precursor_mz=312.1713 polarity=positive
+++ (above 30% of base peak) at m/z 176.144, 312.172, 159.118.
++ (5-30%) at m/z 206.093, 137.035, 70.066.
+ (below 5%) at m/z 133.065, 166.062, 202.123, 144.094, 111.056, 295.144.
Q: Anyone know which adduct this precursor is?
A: [M+H]+
Q: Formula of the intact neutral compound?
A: C18H21N3O2
Q: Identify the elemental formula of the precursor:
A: C18H22N3O2+
Q: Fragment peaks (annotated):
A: 206.093 C10H12N3O2+; 176.144 C12H18N+; 159.118 C12H15+; 137.035 C6H5N2O2+; 70.066 C4H8N+
Q: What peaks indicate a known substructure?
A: 70.066 = pyrrolinium (proline/pyrrolidine immonium)
Q: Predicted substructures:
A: amide, benzene ring, pyrrolidine
Q: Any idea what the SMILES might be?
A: Cc1ccc(C2CCCN2C(=O)c2cc(C(N)=O)c[nH]2)cc1C
Q: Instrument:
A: Bruker timsTOF Pro 2
Q: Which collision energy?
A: 20 eV
Q: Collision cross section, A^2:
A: 178.5
